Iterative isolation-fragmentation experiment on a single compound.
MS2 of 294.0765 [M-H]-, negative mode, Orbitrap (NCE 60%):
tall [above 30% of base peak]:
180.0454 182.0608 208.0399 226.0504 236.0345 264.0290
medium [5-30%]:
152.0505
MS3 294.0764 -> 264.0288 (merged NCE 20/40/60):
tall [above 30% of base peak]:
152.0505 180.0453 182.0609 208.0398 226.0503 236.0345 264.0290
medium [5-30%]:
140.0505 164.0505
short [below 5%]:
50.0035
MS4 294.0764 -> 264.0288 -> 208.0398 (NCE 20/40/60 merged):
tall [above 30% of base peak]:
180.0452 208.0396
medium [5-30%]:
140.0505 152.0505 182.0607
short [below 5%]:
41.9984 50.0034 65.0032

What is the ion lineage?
C17H12NO4- -(C2H6)-> C15H6NO4- -(C2O2)-> C13H6NO2-
- Write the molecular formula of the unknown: C17H13NO4
- Molecule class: Alkaloids and derivatives > Aristolactams
- Structure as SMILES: COc1c(OC)c(O)c2c3c(cc4ccccc42)NC(=O)c13
- Name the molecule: Piperolactam D
- Natural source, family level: Piperaceae
